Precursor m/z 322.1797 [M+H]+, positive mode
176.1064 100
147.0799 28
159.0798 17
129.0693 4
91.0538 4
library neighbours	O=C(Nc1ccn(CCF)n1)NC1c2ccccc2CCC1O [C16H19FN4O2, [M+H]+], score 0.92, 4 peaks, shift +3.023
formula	C21H23NO2
smiles	O=C(CCCc1ccccc1)NCCCc1cc2ccccc2o1
instrument	Orbitrap ID-X
collision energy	NCE 30
